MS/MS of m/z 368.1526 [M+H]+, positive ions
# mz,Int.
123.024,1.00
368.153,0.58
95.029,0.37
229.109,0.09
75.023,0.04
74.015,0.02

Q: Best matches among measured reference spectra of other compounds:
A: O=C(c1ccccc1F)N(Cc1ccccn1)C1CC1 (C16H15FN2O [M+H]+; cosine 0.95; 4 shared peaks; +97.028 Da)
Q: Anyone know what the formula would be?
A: C19H18FN5O2
Q: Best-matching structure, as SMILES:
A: Cc1ccnc(-c2noc(C3CCCN(C(=O)c4ccc(F)cc4)C3)n2)n1
Q: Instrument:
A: Bruker timsTOF Pro 2
Q: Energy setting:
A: stepped 20/40/60 eV
Q: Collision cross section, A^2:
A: 181.9
